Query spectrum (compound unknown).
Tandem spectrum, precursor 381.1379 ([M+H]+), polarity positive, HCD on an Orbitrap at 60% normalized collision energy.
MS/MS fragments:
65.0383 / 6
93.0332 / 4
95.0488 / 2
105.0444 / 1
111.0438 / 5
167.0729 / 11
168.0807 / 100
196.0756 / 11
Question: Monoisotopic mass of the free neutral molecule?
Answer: 380.1307
Question: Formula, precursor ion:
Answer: C20H21N4O2S+
Question: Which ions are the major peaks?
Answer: 196.0756 C13H10NO+; 168.0807 C12H10N+; 167.0729 C12H9N+
Question: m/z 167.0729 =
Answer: C12H9N+
Question: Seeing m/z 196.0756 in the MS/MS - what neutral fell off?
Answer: C7H11N3OS
Question: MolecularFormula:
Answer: C20H20N4O2S
Question: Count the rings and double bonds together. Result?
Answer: 13
Question: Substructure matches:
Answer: aniline nitrogen, carbamate, benzene ring, piperidine
Question: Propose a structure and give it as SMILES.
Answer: C1CCCCN1c1nsnc1OC(=O)N(c1ccccc1)c1ccccc1
